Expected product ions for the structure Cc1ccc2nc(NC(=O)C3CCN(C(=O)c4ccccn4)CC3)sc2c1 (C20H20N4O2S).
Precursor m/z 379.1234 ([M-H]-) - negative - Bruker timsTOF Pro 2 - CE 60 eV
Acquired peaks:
> 30 % at m/z 163.0334 [C8H7N2S-], 136.0223 [C7H6NS-].
5–30 % at m/z 162.0255 [C8H6N2S-].
≤ 5 % at m/z 148.0098 [C7H4N2S-].
